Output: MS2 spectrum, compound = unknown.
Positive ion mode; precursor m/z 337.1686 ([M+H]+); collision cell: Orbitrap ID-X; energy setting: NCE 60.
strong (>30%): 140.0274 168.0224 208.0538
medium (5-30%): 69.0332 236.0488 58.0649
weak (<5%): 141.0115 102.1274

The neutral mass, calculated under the [M+H]+ assumption, is 337.1686 - 1.0073 = 336.1613 Da.
Q: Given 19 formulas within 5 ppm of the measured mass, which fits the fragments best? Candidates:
C14H26FN2O4P -0.3 ppm, 100%
C15H26ClFN2O3 -0.8 ppm, 100%
C16H24N4O2S -2.0 ppm, 100%
Tied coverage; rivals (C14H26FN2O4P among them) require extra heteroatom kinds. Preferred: C16H24N4O2S, -2.0 ppm, RDBE 7.
Explaining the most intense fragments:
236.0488 C10H10N3O2S+, loss of C6H15N
208.0538 C9H10N3OS+, loss of C7H15NO
168.0224 C6H6N3OS+, loss of C10H19NO
140.0274 C5H6N3S+, loss of C11H19NO2
69.0332 C4H5O+, loss of C12H20N4OS
Fragment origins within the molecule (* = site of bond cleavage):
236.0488 *C(=O)CSc1ccc(NC(=O)C2CC2)nn1
208.0538 *CSc1ccc(NC(=O)C2CC2)nn1
140.0274 *CSc1ccc(N*)nn1
69.0332 *C(=O)C1CC1
Formula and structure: C16H24N4O2S; CC(C)N(C(=O)CSc1ccc(NC(=O)C2CC2)nn1)C(C)C
